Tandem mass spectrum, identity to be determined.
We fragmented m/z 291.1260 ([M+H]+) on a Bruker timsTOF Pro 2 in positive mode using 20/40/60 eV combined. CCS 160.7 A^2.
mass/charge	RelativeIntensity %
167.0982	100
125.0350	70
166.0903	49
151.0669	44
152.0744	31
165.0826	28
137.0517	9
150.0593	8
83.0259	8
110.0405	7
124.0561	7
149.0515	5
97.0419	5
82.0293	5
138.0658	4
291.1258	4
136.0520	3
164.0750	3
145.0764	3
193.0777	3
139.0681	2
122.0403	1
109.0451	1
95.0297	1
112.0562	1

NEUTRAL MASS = 290.1179
PRECURSOR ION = C14H16FN4O2+
FORMULA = C14H15FN4O2
NAME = 1-(6-fluoro-4-methyl-1,2,3,4-tetrahydroquinoxalin-1-yl)-2-(5-methyl-1,3,4-oxadiazol-2-yl)ethan-1-one
SMILES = Cc1nnc(CC(=O)N2CCN(C)c3cc(F)ccc32)o1
